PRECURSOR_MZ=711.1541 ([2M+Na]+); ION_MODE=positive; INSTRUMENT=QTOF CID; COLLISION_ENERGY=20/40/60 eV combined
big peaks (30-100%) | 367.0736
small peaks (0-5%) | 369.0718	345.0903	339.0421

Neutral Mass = 344.0831
Formula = C17H16N2O4S
Rdbe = 11
